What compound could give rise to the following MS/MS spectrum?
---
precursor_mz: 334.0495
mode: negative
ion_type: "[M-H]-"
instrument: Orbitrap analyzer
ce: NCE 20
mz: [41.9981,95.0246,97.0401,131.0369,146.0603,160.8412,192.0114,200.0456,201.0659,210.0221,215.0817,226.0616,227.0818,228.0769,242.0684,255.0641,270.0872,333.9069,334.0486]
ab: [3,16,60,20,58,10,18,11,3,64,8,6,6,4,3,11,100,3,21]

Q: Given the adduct [M-H]-, what is the neutral mass? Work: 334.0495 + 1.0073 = 335.0568 Da.
A 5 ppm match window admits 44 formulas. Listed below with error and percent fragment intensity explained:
C9H14ClN7O3S +0.1 ppm, 91%
C16H10N5O2P -1.3 ppm, 60%
C12H15F2N3O2S2 -1.8 ppm, 90%
C14H13N3O5S -2.4 ppm, 97%
C14H10FN3O6 +4.2 ppm, 63%
Record: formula C14H13N3O5S; mass accuracy -2.4 ppm; RDBE 10; chosen by fragment support.
MS2 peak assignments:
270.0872 C14H12N3O3-, loss of sulfur dioxide (O2S)
210.0221 C9H8NO3S-, loss of C5H4N2O2
192.0114 C9H6NO2S-, loss of C5H6N2O3
146.0603 C9H8NO-, loss of C5H4N2O4S
131.0369 C8H5NO-, loss of C6H7N2O4S
97.0401 C4H5N2O-, loss of C10H7NO4S
95.0246 C4H3N2O-, loss of C10H9NO4S
These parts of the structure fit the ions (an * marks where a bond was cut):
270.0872 *c1ccccc1C(O)=C(C(=O)Nc1cc(C)on1)N(*)C
210.0221 *C1=C(O)c2ccccc2S(=O)(=O)N1C
192.0114 *C1=C(*)N(C)S(=O)(=O)c2ccccc21
97.0401 *Nc1cc(C)on1
The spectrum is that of isoxicam, C14H13N3O5S, SMILES Cc1cc(NC(=O)C2=C(O)c3ccccc3S(=O)(=O)N2C)no1.
